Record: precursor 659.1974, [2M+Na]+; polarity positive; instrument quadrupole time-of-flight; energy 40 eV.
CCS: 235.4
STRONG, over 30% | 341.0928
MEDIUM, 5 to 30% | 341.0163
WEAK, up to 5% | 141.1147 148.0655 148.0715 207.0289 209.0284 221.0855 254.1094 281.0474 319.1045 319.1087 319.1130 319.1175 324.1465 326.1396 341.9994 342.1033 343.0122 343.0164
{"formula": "C16H18N2O3S", "smiles": "Cc1ccccc1CC(=O)NCc1ccc(S(N)(=O)=O)cc1", "name": "2-(2-methylphenyl)-N-[(4-sulfamoylphenyl)methyl]acetamide"}
